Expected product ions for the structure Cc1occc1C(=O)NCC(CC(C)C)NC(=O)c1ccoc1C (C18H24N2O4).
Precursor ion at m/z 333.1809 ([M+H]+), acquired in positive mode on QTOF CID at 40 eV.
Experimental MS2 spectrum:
30-100% | 109.0287
5-30% | 208.1339 207.1499
